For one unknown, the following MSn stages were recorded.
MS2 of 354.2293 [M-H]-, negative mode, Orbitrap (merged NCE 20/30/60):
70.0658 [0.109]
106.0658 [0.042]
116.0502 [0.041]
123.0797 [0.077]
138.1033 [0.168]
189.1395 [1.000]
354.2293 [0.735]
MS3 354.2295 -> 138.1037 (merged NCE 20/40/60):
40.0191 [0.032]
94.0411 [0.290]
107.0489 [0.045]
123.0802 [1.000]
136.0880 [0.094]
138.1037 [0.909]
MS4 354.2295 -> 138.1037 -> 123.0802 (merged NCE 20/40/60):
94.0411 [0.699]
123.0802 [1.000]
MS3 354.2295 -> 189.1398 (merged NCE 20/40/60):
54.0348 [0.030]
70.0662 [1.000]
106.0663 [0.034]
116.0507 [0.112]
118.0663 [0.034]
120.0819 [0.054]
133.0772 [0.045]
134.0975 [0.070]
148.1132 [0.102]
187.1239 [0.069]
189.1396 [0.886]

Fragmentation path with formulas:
C20H28N5O- -(C13H16N2O)-> C7H12N3- -(CH3)-> C6H9N3-
C20H28N5O- -(C8H11N3O)-> C12H17N2-
{"formula": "C20H29N5O", "smiles": "CCCc1cc(NC(=O)N2Cc3ccccc3N(C)CC2CC)n(C)n1"}
